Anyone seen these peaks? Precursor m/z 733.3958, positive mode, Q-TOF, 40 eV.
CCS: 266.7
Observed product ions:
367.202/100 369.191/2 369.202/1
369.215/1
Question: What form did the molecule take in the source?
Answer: [2M+H]+
Question: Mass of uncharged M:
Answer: 366.1943
Question: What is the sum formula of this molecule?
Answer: C22H26N2O3
